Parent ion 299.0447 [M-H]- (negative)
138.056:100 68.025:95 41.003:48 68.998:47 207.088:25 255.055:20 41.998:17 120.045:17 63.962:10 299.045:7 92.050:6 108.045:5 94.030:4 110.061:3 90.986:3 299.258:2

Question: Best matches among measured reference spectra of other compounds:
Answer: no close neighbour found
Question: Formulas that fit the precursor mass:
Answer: C12H9N6O2P (-1.6 ppm), C10H12N4O5S (-2.9 ppm), C16H10F2N2S (-4.3 ppm); 32 CHNOPSFCl formulas within 5 ppm
Question: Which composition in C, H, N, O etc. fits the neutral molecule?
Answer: C10H12N4O5S
Question: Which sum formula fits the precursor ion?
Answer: C10H11N4O5S-
Question: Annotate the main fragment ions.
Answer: 138.056 C7H8NO2-; 68.025 C2H2N3-; 41.003 C2HO-
Question: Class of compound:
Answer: Organic acids and derivatives > Carboxylic acids and derivatives > Amino acids, peptides, and analogues
Question: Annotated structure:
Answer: C(n1ccnn1)C1(C)C(C(=O)O)N2C(=O)CC2S1(=O)=O
Question: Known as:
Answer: Tazobactam
Question: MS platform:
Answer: Orbitrap ID-X, MSn scans merged into one pseudo-MS2
Question: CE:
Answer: NCE 15/20/40/60 merged
